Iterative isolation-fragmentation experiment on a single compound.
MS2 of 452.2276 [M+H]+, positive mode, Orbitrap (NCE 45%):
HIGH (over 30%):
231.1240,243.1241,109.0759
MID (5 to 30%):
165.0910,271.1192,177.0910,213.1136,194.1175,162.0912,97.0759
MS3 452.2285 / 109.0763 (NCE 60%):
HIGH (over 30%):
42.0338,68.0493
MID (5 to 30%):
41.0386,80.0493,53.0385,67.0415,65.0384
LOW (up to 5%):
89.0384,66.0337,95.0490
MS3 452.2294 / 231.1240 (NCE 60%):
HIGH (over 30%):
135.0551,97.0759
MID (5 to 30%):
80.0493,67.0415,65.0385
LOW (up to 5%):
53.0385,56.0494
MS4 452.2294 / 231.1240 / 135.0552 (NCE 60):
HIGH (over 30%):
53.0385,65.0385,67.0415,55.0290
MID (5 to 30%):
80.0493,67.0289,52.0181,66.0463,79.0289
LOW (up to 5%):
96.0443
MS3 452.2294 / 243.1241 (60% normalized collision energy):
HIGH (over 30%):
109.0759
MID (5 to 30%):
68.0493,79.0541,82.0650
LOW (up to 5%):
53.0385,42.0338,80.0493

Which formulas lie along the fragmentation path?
C24H30N5O4+, minus C18H21N3O4 gives C6H9N2+
C24H30N5O4+, minus C12H15NO3 gives C12H15N4O+, minus C5H8N2 gives C7H7N2O+
C24H30N5O4+, minus C11H15NO3 gives C13H15N4O+
{"formula": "C24H29N5O4", "smiles": "COc1ccc(CCNC(=O)Cn2c(-n3nc(C)cc3C)nc3c(c2=O)CCC3)cc1OC"}
